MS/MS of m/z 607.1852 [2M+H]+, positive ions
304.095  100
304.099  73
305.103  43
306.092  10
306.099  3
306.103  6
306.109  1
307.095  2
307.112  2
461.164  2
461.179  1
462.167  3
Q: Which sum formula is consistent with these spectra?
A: C11H17N3O5S
Q: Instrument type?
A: Bruker timsTOF Pro 2
Q: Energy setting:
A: 20 eV
Q: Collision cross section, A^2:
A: 225.4
